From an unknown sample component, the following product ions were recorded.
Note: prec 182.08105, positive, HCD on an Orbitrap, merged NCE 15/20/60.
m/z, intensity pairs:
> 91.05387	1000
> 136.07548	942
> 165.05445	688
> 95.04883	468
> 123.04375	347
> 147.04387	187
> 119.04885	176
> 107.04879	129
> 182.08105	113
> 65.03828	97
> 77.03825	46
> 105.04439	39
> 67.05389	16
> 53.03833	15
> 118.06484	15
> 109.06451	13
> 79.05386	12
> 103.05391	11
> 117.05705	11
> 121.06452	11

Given [M+H]+, one obtains M = 182.08105 - 1.0073 = 181.0738 Da.
Within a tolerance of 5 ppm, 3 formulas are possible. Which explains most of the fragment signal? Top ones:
C7H13F2NS +0.5 ppm, 17%
C9H11NO3 -0.7 ppm, 95%
C4H12ClN5O +4.1 ppm, 0%
Peak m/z 136.07548 is consistent with C8H10NO+, a subformula of C9H11NO3 but not of C7H13F2NS.
C9H11NO3 explains the most fragment signal, so it is taken as the formula (-0.7 ppm, 5 rings plus double bonds).
Interpretation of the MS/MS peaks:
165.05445 C9H9O3+, loss of ammonia (H3N)
147.04387 C9H7O2+, loss of H5NO
136.07548 C8H10NO+, loss of formic acid (or H2O + CO) (CH2O2); tyrosine immonium
95.04883 C6H7O+, loss of C3H5NO2
91.05387 C7H7+, loss of C2H5NO3; benzyl/tropylium
These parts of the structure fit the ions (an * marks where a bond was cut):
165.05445 *C(Cc1ccc(O)cc1)C(=O)O
136.07548 *C(N)Cc1ccc(O)cc1
95.04883 *c1ccc(O)cc1
91.05387 *Cc1ccc(*)cc1
Identification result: L-tyrosine (C9H11NO3) with SMILES NC(Cc1ccc(O)cc1)C(=O)O.
Which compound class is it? Carboxylic acids and derivatives / Amino acids, peptides, and analogues
